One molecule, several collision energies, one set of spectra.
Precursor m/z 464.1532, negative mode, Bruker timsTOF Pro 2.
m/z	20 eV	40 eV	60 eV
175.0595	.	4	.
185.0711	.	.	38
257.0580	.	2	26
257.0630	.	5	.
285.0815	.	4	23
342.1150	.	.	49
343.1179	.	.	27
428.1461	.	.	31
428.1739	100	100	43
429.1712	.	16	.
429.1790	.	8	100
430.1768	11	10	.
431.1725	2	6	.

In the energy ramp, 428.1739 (C23H27ClN3O3-) starts as the base peak and 429.1790 (C23H28ClN3O3-) ends as it.
adduct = [M+Cl]-
fragments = 429.1790 C23H28ClN3O3-, 428.1739 C23H27ClN3O3-, 343.1179 C19H20ClN2O2-, 185.0711 C11H9N2O-
formula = C23H28ClN3O3
smiles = O=C(Nc1ccc(Cl)c(CN2CCOCC2)c1)c1cccc(CN2CCOCC2)c1
